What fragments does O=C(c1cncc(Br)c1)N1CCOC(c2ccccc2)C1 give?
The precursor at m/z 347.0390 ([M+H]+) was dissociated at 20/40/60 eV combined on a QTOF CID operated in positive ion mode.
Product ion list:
<pre>
78.034 9
79.042 13
91.055 16
105.070 12
118.065 3
120.045 3
130.950 9
134.097 3
155.945 16
157.961 23
160.076 4
162.092 35
183.940 13
185.955 98
347.039 100
</pre>
